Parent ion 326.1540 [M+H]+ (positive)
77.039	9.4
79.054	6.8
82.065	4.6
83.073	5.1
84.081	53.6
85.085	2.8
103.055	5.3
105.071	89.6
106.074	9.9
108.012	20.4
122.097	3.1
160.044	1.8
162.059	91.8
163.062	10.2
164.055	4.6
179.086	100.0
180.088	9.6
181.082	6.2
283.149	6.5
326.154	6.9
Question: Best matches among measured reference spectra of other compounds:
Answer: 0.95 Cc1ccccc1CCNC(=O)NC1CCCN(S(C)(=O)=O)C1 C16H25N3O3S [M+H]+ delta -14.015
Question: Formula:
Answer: C15H23N3O3S
Question: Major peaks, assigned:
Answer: 162.059 C6H12NO2S+, 108.012 C2H6NO2S+, 105.071 C8H9+, 103.055 C8H7+, 84.081 C5H10N+, 83.073 C5H9N+, 79.054 C6H7+, 77.039 C6H5+
Question: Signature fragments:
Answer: 84.081 = tetrahydropyridinium (piperidine type), 77.039 = phenyl
Question: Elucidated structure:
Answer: C1CN(S(C)(=O)=O)CCC1NC(=O)NCc1ccccc1C
Question: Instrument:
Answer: Bruker timsTOF Pro 2
Question: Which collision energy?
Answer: stepped 20/40/60 eV
Question: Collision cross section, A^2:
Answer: 171.8
